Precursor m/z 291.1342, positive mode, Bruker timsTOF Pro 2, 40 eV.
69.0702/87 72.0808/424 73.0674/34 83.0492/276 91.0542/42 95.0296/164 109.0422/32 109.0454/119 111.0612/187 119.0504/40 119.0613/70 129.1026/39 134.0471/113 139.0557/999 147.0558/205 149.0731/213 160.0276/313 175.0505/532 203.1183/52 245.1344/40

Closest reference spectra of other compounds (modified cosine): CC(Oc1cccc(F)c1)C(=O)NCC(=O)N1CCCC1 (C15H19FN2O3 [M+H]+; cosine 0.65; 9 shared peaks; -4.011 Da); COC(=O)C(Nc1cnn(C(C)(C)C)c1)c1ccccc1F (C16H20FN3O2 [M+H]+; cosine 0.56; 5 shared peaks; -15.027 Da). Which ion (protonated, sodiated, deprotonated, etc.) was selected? [M+H]+. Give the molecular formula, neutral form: C15H18N2O4. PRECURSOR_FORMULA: C15H19N2O4+. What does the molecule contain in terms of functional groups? carboxylic acid; amide; methoxy; nitrile; benzene ring. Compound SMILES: COc1ccc(C#N)cc1NC(=O)CC(C)(C)CC(=O)O. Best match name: 4-[(5-cyano-2-methoxyphenyl)carbamoyl]-3,3-dimethylbutanoic acid.
